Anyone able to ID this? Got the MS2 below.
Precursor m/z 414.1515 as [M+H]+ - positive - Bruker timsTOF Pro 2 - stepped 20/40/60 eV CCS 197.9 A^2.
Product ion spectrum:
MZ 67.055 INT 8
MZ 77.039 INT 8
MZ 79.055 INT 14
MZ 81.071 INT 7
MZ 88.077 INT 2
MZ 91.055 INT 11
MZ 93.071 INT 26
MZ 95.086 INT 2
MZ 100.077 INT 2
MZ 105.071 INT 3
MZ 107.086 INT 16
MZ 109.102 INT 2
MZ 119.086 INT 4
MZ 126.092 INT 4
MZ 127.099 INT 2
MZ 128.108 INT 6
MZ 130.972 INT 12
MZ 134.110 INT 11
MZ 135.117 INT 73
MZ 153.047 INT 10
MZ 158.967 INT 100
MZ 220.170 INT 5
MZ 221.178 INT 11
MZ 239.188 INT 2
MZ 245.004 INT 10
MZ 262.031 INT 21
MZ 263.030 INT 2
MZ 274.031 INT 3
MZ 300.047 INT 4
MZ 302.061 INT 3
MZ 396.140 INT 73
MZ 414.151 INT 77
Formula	C20H28ClNO4S
Groups	amide, benzene ring, aryl chloride
Smiles	CC(C)(C(=O)NCC1CCC2(CCCCC2)O1)S(=O)(=O)c1ccc(Cl)cc1
